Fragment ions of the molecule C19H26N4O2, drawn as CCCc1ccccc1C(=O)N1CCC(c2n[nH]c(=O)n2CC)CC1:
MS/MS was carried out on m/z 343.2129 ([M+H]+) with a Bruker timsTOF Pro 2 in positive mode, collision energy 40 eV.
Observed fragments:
1) 91.0547 14
2) 117.0702 5
3) 119.0859 11
4) 127.0545 4
5) 128.0623 12
6) 129.0702 100
7) 147.0807 64
CCS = 188.2
